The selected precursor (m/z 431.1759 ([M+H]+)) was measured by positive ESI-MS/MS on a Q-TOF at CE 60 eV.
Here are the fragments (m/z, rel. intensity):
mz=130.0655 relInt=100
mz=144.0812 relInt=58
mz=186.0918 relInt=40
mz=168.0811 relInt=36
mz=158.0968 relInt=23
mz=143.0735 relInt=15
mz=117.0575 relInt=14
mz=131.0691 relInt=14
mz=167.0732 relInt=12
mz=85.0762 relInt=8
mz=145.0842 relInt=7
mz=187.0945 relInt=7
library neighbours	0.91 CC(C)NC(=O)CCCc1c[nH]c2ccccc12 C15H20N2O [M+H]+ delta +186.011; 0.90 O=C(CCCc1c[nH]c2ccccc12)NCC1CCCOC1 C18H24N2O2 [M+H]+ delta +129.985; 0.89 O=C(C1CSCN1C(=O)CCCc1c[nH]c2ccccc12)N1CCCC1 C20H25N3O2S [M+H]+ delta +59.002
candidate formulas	C23H27ClF4O (-0.1 ppm), C21H26N4O4S (+2.7 ppm), C18H30ClF3N2O2S (+4.1 ppm), C18H32F2O5S2 (+6.3 ppm), C18H34Cl2FN2O2P (-7.6 ppm); 182 CHNOPSFCl formulas within 10 ppm
formula	C21H26N4O4S
fragments	186.0918 C12H12NO+; 168.0811 C12H10N+; 158.0968 C11H12N+; 144.0812 C10H10N+; 143.0735 C10H9N+; 130.0655 C9H8N+; 117.0575 C8H7N+; 85.0762 C4H9N2+
diagnostic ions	130.0655 = indolylmethyl (quinolinium)
smiles	Cc1noc(C)c1S(=O)(=O)N1CCN(C(=O)CCCc2c[nH]c3ccccc23)CC1
